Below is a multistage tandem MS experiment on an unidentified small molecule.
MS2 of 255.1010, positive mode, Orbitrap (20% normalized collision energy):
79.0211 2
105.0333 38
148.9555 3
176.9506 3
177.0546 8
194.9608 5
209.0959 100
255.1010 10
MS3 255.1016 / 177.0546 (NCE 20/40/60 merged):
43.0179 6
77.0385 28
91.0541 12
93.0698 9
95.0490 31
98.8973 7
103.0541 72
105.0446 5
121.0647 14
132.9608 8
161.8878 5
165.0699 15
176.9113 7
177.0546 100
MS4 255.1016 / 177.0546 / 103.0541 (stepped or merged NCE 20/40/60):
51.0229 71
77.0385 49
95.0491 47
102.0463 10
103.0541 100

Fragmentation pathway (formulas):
C16H15O3+, minus C6H6 gives C10H9O3+, minus C2H2O3 gives C8H7+
adduct	[M+H]+
formula	C16H14O3
class	Benzophenones
smiles	CC(C(=O)O)c1cccc(C(=O)c2ccccc2)c1
